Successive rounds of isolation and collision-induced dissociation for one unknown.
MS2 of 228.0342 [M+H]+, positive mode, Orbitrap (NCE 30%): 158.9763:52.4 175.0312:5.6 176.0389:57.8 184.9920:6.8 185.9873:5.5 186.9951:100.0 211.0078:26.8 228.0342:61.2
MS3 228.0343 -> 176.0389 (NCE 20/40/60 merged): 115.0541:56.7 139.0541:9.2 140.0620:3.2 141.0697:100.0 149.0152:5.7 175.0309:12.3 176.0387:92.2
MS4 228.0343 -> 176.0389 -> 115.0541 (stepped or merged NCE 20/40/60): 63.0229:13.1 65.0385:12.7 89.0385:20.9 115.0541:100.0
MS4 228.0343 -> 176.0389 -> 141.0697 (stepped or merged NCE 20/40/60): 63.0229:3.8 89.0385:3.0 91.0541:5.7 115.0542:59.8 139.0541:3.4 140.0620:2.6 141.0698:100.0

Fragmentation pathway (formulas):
C11H12Cl2N+ -(ClH3N)-> C11H9Cl+ -(C2H2Cl)-> C9H7+
C11H12Cl2N+ -(ClH3N)-> C11H9Cl+ -(Cl)-> C11H9+
formula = C11H11Cl2N
class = Organoheterocyclic compounds > Piperidines > Phenylpiperidines
smiles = Clc1ccc(C23CNCC2C3)cc1Cl
name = Amitifadine
